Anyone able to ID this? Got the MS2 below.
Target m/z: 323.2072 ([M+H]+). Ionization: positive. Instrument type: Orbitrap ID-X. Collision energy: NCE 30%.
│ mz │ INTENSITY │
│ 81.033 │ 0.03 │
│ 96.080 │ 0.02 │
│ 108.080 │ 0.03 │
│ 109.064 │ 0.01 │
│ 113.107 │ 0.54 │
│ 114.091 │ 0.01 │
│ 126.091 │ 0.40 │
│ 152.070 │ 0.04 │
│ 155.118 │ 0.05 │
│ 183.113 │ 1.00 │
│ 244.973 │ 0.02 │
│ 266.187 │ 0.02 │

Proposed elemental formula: C16H26N4O3
Suggested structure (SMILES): CC(C)CCc1noc(CNC2C(=O)NCC23CCOCC3)n1
